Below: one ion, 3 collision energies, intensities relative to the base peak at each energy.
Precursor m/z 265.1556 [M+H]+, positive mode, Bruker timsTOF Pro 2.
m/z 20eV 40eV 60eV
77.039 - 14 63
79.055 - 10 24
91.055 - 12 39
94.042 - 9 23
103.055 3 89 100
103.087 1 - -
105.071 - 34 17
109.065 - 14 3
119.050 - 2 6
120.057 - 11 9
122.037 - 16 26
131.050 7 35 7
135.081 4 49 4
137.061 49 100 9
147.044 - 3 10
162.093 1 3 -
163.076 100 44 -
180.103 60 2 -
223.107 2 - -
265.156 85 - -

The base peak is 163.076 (C10H11O2+) when the collision energy is low and 103.055 (C8H7+) when it is high.
Question: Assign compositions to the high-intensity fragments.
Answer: 180.103 C10H14NO2+; 163.076 C10H11O2+; 147.044 C9H7O2+; 137.061 C8H9O2+; 135.081 C9H11O+; 131.050 C9H7O+; 122.037 C7H6O2+; 120.057 C8H8O+
Question: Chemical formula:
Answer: C14H20N2O3
Question: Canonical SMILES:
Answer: COc1cccc2c1OCC(NC(=O)NC(C)C)C2
